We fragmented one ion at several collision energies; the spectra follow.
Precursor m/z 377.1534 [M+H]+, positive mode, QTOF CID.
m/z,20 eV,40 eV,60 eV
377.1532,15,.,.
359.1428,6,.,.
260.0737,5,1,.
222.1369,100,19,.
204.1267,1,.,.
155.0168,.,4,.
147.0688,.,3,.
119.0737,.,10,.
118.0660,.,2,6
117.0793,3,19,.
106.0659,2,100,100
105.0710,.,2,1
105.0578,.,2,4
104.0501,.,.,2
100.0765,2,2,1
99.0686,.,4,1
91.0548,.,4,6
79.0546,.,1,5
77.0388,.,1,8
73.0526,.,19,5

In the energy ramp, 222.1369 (C12H18N2O2+) starts as the base peak and 106.0659 (C7H8N+) ends as it.
FRAGMENTS: 222.1369 C12H18N2O2+, 119.0737 C8H9N+, 117.0793 C5H11NO2+, 106.0659 C7H8N+, 73.0526 C3H7NO+
FORMULA: C19H24N2O4S
SMILES: Cc1ccc(S(=O)(=O)N(CCC(=O)NCCCO)c2ccccc2)cc1
